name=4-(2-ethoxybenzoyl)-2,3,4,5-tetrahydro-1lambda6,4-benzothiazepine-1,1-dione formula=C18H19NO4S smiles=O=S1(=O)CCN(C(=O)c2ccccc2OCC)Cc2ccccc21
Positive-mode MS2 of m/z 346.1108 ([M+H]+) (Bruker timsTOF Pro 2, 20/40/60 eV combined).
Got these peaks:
HIGH, above 30% of base peak at m/z 149.061 [C9H9O2+],121.066 [C8H9O+],121.029 [C7H5O2+].
MID, 5-30% at m/z 131.050 [C9H7O+],103.055 [C8H7+],93.035 [C6H5O+].
LOW, below 5% at m/z 93.071 [C7H9+],91.055 [C7H7+],77.040 [C6H5+].
Ion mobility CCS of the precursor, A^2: 173.8
